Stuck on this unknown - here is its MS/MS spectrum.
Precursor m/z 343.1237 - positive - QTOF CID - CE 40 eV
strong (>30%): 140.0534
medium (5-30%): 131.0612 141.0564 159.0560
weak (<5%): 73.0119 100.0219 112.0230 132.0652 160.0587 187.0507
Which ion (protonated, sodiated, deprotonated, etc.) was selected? [M+H]+
Neutral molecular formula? C17H18N4O2S
Structure, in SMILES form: Cc1csc(C(C)(C)NC(=O)Cn2c(=O)cnc3ccccc32)n1
